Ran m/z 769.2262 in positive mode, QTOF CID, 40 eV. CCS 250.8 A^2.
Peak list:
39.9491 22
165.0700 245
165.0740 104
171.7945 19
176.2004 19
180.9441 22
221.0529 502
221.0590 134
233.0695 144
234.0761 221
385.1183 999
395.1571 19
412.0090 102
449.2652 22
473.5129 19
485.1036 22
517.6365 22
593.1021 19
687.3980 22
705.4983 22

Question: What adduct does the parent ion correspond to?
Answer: [2M+H]+
Question: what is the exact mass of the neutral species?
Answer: 384.1097
Question: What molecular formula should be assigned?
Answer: C18H16F4N2O3
Question: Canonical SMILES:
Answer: C1CCC(NC(=O)c2ccc(OCC(F)(F)F)nc2)c2cc(F)ccc2O1
